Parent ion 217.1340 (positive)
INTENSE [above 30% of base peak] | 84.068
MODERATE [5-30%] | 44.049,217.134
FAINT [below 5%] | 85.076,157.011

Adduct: [M+H]+
Candidate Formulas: C13H16N2O (+2.1 ppm), C10H17FN2O2 (-3.2 ppm)
Formula: C13H16N2O
Name: cirazoline
Smiles: c1ccc(C2CC2)c(OCC2=NCCN2)c1
Instrument: Orbitrap ID-X
Collision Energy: NCE 30%
